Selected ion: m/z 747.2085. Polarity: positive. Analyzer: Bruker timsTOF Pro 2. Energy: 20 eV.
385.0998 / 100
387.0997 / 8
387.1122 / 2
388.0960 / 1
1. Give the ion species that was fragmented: [2M+Na]+
2. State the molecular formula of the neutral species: C18H19FN2O3S
